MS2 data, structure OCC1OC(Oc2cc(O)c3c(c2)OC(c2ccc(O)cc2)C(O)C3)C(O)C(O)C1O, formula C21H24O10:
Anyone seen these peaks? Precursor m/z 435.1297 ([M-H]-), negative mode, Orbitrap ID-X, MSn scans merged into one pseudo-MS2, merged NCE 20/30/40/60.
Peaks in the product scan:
strong (>30%): 97.0294 273.0753
medium (5-30%): 93.0345 95.0501 137.0243 189.0552 205.0863 229.0859
